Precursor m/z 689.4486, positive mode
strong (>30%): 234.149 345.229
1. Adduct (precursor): [2M+H]+
2. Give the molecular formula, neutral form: C19H28N4O2
3. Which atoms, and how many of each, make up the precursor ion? C38H57N8O4+
4. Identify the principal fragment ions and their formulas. 345.229 C19H29N4O2+; 234.149 C14H20NO2+
5. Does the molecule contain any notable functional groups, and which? tertiary amine; benzene ring; morpholine
6. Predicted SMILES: CCn1c(C)nnc1CN1CC(COc2ccccc2)OC(C)(C)C1
7. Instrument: Bruker timsTOF Pro 2
8. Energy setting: 20/40/60 eV combined
9. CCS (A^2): 256.7
